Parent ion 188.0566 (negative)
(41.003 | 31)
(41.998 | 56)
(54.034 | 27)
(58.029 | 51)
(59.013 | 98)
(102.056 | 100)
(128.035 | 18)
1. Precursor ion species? [M-H]-
2. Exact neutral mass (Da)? 189.0637
3. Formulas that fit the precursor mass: C7H11NO5 (+0.8 ppm), C8H15NS2 (-3.8 ppm)
4. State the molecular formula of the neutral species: C7H11NO5
5. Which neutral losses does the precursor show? C2H4O2 (acetic acid) to 128.035, C5H7NO3 (pyroglutamic acid) to 59.013
6. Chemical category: Carboxylic acids and derivatives / Amino acids, peptides, and analogues
7. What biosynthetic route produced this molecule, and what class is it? Amino acids and Peptides / Small peptides
8. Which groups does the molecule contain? carboxylic acid; amide
9. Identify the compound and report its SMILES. CC(=O)NC(CCC(=O)O)C(=O)O
10. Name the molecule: N-Acetyl-L-glutamic acid
11. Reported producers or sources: Homo sapiens, Phaseolus vulgaris and others
12. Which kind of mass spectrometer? Orbitrap ID-X
13. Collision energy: 60% (normalized)
